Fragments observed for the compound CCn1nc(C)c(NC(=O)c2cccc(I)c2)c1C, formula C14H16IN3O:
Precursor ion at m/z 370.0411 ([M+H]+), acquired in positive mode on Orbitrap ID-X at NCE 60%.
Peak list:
(94.0409,13); (95.0599,49) (C5H7N2+); (104.0253,9); (105.0331,34) (C7H5O+); (123.0913,41) (C7H11N2+); (202.9351,9) (C6H4I+); (220.9452,31); (230.9303,100) (C7H4IO+)
